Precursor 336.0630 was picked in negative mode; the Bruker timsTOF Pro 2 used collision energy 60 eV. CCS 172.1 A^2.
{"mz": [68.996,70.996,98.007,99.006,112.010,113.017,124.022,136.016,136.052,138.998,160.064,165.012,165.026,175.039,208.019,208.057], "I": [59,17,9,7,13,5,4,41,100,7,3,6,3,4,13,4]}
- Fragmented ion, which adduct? [M-H]-
- neutral_monoisotopic_mass: 337.0708
- Formula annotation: C12H14F3N3O3S
- Write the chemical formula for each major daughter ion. 208.019 C8H6N3O2S-; 112.010 C4H4N2S-; 99.006 C2H2F3O-; 98.007 C4H4NS-; 68.996 CF3-
- Anyone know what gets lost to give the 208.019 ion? C4H7F3O
- Structural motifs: amide; carbamate; pyrrolidine; thiazole; trifluoromethyl
- Compound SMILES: Cc1csc(NC(=O)C2CCCN2C(=O)OCC(F)(F)F)n1
